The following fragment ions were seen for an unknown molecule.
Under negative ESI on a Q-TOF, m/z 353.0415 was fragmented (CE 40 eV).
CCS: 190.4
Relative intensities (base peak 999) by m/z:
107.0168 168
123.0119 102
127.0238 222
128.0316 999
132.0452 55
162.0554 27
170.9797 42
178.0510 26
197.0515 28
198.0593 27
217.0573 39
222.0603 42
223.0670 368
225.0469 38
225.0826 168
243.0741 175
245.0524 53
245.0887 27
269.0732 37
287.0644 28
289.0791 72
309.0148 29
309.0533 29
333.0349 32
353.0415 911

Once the [M-H]- adduct is accounted for, M = 353.0415 + 1.0073 = 354.0488 Da.
Against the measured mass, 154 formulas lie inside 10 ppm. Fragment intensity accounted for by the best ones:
C9H20ClFN2O5S2 +0.4 ppm, 94%
C15H12F2N2O4S +0.5 ppm, 99%
C16H16FO4PS -0.9 ppm, 94%
C11H17ClFN4O2PS +1.5 ppm, 99%
Tied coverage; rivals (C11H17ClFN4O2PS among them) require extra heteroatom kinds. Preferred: C15H12F2N2O4S, +0.5 ppm, RDBE 10.
Fragments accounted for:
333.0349 C15H10FN2O4S-, loss of hydrogen fluoride (FH)
170.9797 C6H2FNO2S-, loss of C9H9FNO2
132.0452 C8H6NO-, loss of C7H5F2NO3S
128.0316 C6H4F2N-, loss of C9H7NO4S
Compound: O=C1OCCN1c1ccc(S(=O)(=O)Nc2ccc(F)cc2F)cc1; Formula: C15H12F2N2O4S
